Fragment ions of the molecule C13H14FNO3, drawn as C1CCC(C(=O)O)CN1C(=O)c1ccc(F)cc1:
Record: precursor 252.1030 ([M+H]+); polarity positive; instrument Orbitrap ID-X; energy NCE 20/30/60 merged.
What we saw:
large | 123.0238
medium | 234.0923 113.0393 252.1027 112.0754 84.0805 206.0974
